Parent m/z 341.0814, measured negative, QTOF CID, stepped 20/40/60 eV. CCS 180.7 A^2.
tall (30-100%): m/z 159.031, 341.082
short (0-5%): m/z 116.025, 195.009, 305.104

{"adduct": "[M-H]-", "neutral_mass": "342.0884", "formula": "C17H15ClN4O2", "smiles": "O=C(Nc1ccc2nncn2c1)c1c(Cl)cccc1OCC1CC1", "name": "2-chloro-6-(cyclopropylmethoxy)-N-{[1,2,4]triazolo[4,3-a]pyridin-6-yl}benzamide"}
